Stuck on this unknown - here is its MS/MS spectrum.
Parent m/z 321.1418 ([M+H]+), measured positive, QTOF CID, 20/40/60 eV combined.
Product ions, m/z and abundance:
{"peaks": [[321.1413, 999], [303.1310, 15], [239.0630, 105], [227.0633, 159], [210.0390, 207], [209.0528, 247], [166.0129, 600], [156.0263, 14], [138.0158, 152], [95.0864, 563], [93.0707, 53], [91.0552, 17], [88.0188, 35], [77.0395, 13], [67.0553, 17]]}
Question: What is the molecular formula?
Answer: C17H18F2N2O2
Question: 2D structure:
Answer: N#Cc1c(F)cc(C(=O)N2CCOC3(CCCCC3)C2)cc1F
